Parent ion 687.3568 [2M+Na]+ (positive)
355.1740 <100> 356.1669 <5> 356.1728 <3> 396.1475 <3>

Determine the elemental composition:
C17H24N4O3
Product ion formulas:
355.1740 C17H24N4NaO3+
Instrument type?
Bruker timsTOF Pro 2
Energy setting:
60 eV
Collision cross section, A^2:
265.5
